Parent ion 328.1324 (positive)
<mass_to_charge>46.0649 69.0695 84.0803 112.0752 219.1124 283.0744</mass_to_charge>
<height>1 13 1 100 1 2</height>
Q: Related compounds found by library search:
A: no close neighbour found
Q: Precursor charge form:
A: [M+H]+
Q: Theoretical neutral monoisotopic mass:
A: 327.1253
Q: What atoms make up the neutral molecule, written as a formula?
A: C14H21N3O4S
Q: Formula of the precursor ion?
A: C14H22N3O4S+
Q: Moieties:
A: aniline nitrogen, sulfonamide, carbamate, benzene ring, piperidine
Q: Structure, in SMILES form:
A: CN(C)S(=O)(=O)Nc1cccc(OC(=O)N2CCCCC2)c1
Q: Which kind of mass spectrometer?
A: Orbitrap ID-X
Q: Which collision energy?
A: NCE 30
